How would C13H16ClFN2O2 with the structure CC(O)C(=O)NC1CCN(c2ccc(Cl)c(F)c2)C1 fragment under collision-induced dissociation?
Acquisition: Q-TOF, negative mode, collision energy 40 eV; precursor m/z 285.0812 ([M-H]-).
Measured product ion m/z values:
158.0184 / 999; 122.0408 / 184; 185.0286 / 119; 144.0018 / 114; 196.0347 / 84
160.0571 / 77; 128.9910 / 63; 168.0032 / 57; 140.0502 / 44; 102.0341 / 38
170.0208 / 25; 140.0535 / 24; 213.0612 / 21
Ion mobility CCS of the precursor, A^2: 166.9
